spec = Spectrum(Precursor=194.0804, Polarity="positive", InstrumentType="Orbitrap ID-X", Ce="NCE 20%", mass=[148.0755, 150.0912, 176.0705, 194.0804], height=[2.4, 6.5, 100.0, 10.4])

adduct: [M+H]+
candidate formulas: C5H12ClN5O (+0.4 ppm), C8H13F2NS (-2.9 ppm), C10H11NO3 (-4.0 ppm)
formula: C10H11NO3
fragments: 176.0705 C10H10NO2+; 150.0912 C9H12NO+
neutral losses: H2O (water) to 176.0705; CO2 (carbon dioxide) to 150.0912
smiles: CN1CCOc2c(C(=O)O)cccc21
